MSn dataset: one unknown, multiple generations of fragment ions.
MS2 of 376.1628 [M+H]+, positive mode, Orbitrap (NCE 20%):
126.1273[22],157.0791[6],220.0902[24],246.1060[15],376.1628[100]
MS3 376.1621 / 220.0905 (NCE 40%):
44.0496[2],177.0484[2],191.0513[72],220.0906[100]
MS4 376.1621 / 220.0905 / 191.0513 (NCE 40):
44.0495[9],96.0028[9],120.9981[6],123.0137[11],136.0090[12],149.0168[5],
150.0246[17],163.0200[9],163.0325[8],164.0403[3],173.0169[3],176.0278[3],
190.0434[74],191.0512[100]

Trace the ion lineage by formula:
C18H26N5S2+, minus C7H12N2S gives C11H14N3S+, minus C2H5 gives C9H9N3S+
Question: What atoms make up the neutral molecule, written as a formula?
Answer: C18H25N5S2
Question: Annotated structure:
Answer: CCCc1cc2c(N3CCN(C4=NCC(C)(C)S4)CC3)ncnc2s1
Question: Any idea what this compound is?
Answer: MI 2
